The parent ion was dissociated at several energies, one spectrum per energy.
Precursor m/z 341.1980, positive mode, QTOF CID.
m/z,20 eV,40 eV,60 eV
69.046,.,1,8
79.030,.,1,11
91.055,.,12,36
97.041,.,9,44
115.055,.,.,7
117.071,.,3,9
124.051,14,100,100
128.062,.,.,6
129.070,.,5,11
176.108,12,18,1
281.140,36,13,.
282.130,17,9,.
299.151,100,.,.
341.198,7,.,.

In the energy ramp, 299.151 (C16H19N4O2+) starts as the base peak and 124.051 (C5H6N3O+) ends as it.
adduct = [M+H]+
formula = C19H24N4O2
smiles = CC(C)Oc1nccnc1NCC1CC(=O)N(C)C1c1ccccc1
